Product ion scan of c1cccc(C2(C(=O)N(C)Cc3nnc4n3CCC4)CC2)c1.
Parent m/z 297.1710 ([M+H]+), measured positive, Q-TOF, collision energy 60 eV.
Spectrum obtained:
115.0546:100.0 (C9H7+);91.0544:62.1 (C7H7+);117.0702:47.9 (C9H9+);110.0715:2.3 (C5H8N3+)
Collision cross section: 170.4
